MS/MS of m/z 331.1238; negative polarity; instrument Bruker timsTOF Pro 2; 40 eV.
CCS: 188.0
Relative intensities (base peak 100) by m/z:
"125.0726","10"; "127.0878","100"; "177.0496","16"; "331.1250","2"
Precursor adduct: [M-H]-. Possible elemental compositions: C16H20N4O2S (+1.1 ppm), C9H23ClFN6O2P (+5.4 ppm), C15H22ClF5 (-5.9 ppm), C15H25Cl2F3 (+7.6 ppm); 64 CHNOPSFCl formulas within 10 ppm. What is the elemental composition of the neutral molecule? C16H20N4O2S. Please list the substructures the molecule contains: amide; urea; benzene ring; piperidine; thiazole. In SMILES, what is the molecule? C1CN(C(=O)Nc2nc3ccc(CC)cc3s2)CCC1C(N)=O. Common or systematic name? N1-(6-ethyl-1,3-benzothiazol-2-yl)piperidine-1,4-dicarboxamide.
